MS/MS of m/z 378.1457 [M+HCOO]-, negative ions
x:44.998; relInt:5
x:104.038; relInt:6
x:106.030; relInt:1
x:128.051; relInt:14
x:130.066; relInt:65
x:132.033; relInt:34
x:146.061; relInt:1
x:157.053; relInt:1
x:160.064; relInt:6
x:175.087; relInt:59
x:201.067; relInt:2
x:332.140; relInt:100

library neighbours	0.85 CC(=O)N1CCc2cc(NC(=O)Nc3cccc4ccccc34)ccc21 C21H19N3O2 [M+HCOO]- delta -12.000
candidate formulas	C20H19N3O2 (-0.7 ppm), C15H20ClN7 (+1.9 ppm), C9H24FN5O5S (-2.2 ppm); 23 CHNOPSFCl formulas within 5 ppm
formula	C20H19N3O2
neutral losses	CH2O2 (formic acid from the adduct) to 332.140
rdbe	13
smiles	CC(C)c1nc2cc(NC(=O)Cc3c[nH]c4ccccc34)ccc2o1
instrument	Orbitrap ID-X, MSn scans merged into one pseudo-MS2
collision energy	merged NCE 15/20/40/60
